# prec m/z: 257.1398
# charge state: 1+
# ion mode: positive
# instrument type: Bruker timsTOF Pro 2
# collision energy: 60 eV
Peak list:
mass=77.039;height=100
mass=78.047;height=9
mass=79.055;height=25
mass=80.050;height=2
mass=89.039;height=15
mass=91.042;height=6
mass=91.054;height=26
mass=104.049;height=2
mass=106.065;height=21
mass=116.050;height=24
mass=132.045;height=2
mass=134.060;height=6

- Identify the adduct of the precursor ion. [M+H]+
- Based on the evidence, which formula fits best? C14H16N4O
- Which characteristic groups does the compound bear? amide; aniline nitrogen; benzene ring; pyrazole
- Name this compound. N-methyl-2-{2H,4H,5H,6H,7H-pyrazolo[4,3-b]pyridine-4-carbonyl}aniline
- Give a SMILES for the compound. CNc1ccccc1C(=O)N1CCCc2n[nH]cc21
